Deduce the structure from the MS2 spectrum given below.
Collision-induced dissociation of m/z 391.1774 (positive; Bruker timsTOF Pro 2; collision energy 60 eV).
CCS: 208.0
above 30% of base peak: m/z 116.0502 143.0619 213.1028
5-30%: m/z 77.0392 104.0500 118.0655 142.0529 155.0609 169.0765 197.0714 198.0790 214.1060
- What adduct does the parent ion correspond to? [M+H]+
- what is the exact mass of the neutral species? 390.1692
- Proposed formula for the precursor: C22H23N4O3+
- Write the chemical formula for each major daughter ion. 213.1028 C13H13N2O+, 143.0619 C9H7N2+, 116.0502 C8H6N+
- Fragment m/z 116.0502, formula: C8H6N+
- Fragment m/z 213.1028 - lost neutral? C9H10N2O2
- Notable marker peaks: 77.0392 = phenyl
- Which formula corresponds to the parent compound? C22H22N4O3
- RDB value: 14
- Can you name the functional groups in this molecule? amide; lactam; benzene ring; pyrazole
- Molecular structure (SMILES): CC1Oc2ccc(NC(=O)c3cc(C(C)C)n(-c4ccccc4)n3)cc2NC1=O
